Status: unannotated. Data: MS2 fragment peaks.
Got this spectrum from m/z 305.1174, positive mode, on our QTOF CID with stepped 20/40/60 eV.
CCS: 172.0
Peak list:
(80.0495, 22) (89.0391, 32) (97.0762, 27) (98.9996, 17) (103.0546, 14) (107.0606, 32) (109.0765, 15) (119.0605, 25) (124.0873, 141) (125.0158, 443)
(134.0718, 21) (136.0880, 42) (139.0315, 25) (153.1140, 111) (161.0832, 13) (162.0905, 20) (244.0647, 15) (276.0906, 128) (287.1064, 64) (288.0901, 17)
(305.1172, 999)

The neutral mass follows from [M+H]+ as 305.1174 - 1.0073 = 304.1101 Da.
Accurate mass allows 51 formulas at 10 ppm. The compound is C15H17ClN4O (+3.4 ppm, 9 rings plus double bonds).
Fragment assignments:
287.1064 C15H16ClN4+, loss of water (H2O)
276.0906 C14H15ClN3O+, loss of CH3N
153.1140 C7H13N4+, loss of C8H5ClO
125.0158 C7H6Cl+, loss of C8H12N4O; chlorobenzyl
124.0873 C6H10N3+, loss of C9H8ClNO
107.0606 C6H7N2+, loss of C9H11ClN2O
89.0391 C7H5+, loss of C8H13ClN4O
Fragment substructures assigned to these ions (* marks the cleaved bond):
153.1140 *Nc1cn[nH]c1C1CCNC1
125.0158 *Cc1ccc(Cl)cc1
89.0391 *Cc1ccc(*)cc1
Solution: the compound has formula C15H17ClN4O and SMILES O=C(Cc1ccc(Cl)cc1)Nc1cn[nH]c1C1CCNC1.
